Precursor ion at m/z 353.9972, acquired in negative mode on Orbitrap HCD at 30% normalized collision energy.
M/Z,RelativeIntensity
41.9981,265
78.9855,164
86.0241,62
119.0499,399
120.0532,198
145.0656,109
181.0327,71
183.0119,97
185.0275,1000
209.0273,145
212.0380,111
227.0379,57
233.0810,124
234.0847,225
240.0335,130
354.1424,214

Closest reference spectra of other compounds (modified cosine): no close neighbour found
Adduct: [M-H]-
Elemental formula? C12H15Cl2NO5S
Annotated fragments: 209.0273 C10H9O3S-; 185.0275 C8H9O3S-; 119.0499 C8H7O-; 78.9855 CH3O2S-; 41.9981 CNO-
Characteristic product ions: 41.9981 = cyanate
What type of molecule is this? Benzenesulfonyl compounds
Compound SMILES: c1cc(C(O)C(CO)NC(=O)C(Cl)Cl)ccc1S(C)(=O)=O
Compound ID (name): thiamphenicol
